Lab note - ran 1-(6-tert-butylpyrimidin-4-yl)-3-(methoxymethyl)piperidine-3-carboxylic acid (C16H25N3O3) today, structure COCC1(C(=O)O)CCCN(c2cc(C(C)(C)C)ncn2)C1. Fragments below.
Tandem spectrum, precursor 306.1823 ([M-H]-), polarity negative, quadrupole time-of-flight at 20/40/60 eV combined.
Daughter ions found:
high at m/z 230.166 [C14H20N3-], 262.192 [C15H24N3O-], 306.182 [C16H24N3O3-].
mid at m/z 135.092 [C8H11N2-], 150.104 [C8H12N3-].
low at m/z 164.119 [C9H14N3-].
